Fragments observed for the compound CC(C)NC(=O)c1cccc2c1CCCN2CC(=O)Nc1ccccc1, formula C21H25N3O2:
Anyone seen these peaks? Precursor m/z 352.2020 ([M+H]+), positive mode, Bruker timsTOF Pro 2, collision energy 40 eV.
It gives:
# s over 30%
146.097 [C10H12N+] 172.076 [C11H10NO+] 189.103 [C11H13N2O+] 231.150 [C14H19N2O+]
# m 5 to 30%
118.065 [C8H8N+] 131.073 [C9H9N+] 144.081 [C10H10N+] 174.092 [C11H12NO+] 229.134 [C14H17N2O+]
# w up to 5%
161.074 171.092 [C11H11N2+] 187.087 [C11H11N2O+]
CCS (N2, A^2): 192.8
